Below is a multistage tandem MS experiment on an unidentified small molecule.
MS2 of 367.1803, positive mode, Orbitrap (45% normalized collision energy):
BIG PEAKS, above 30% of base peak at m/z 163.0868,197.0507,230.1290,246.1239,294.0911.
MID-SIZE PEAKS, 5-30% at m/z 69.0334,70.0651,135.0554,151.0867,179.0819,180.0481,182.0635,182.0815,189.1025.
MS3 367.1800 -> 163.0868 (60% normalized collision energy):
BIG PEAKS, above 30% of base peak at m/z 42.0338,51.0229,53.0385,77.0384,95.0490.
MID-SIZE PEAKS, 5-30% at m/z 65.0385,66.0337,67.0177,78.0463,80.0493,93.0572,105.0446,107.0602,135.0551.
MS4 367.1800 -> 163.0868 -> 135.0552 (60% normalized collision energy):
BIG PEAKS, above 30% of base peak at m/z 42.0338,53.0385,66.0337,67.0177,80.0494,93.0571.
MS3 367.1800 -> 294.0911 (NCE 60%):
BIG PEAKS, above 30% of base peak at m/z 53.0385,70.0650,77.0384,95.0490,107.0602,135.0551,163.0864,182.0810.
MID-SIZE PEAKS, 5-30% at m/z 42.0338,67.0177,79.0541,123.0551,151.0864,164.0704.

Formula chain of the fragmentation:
C17H27N4O3S+ -(C4H11N)-> C13H16N3O3S+
Q: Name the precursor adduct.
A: [M+H]+
Q: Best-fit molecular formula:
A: C17H26N4O3S
Q: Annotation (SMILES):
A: CCn1c(C)c(-c2nc(C3CC3)no2)c(S(=O)(=O)NCC(C)C)c1C
Q: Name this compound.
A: 4-(3-CYCLOPROPYL-1,2,4-OXADIAZOL-5-YL)-1-ETHYL-2,5-DIMETHYL-N-(2-METHYLPROPYL)-1H-PYRROLE-3-SULFONAMIDE
